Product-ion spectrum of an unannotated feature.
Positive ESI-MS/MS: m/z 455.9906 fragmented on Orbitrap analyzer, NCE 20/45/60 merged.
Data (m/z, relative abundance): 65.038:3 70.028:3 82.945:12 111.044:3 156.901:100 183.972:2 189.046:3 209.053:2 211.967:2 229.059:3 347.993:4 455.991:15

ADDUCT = [M+H]+
FORMULA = C16H11Cl3F3N3O3
SMILES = CCOC(=O)c1cnn(-c2ccc(NC(=O)C(Cl)=C(Cl)Cl)cc2)c1C(F)(F)F
NAME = Pyr3
